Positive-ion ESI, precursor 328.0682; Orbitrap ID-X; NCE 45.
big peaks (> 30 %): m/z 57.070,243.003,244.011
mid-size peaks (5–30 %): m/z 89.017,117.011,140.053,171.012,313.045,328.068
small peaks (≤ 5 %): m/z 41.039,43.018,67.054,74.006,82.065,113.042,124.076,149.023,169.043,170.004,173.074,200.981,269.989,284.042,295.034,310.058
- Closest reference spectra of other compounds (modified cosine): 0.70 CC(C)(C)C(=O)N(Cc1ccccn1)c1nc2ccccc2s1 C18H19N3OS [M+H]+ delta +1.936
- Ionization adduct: [M+H]+
- Candidate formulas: C14H15ClFN3OS (+0.3 ppm), C13H15FN3O2PS (+0.8 ppm), C10H5F4N9 (+1.6 ppm), C16H16Cl2FNO (+5.0 ppm), C7H12ClF2N9S (+5.0 ppm); 41 CHNOPSFCl formulas within 5 ppm
- Write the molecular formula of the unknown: C14H15ClFN3OS
- Annotate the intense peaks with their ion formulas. 244.011 C9H8ClFN3S+, 140.053 C7H10NS+, 57.070 C4H9+
- What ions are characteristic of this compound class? 57.070 = butyl cation
- Top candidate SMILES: CC(C)(C)C(=O)c1sc(Nc2ccc(F)c(Cl)c2)nc1N
